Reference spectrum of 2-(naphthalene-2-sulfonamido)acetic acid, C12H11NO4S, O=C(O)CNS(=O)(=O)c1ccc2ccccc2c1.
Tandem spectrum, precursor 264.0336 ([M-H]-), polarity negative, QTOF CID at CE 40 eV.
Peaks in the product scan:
127.055;1.000
142.067;0.269
191.017;0.201
143.051;0.123
206.028;0.098
CCS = 158.6
